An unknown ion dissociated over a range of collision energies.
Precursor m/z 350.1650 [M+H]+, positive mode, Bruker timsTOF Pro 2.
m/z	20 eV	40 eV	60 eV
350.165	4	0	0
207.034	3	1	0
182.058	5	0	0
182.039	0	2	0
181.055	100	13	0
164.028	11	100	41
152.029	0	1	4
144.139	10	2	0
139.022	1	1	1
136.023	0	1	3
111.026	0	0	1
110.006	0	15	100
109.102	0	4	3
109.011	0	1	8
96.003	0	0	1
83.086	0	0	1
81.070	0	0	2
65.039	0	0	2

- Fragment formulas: 181.055 C7H9N4S+, 164.028 C7H6N3S+
- Which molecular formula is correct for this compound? C16H23N5O2S
- Annotation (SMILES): O=C(NCc1nc(-c2cccs2)n[nH]1)NC(CO)C1CCCCC1
- Identified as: 1-(1-cyclohexyl-2-hydroxyethyl)-3-{[3-(thiophen-2-yl)-1H-1,2,4-triazol-5-yl]methyl}urea
